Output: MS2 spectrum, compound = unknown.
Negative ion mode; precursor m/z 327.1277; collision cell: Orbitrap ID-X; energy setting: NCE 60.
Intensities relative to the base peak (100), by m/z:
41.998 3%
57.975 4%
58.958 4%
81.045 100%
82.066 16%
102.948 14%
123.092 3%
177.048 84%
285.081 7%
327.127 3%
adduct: [M-H]-
neutral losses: C3H6 (propene) to 285.081
diagnostic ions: 41.998 = cyanate
formula: C17H20N4OS
rdbe: 10
smiles: Cc1cc(C(=O)Nc2nc3c(C)ccc(C)c3s2)n(C(C)C)n1
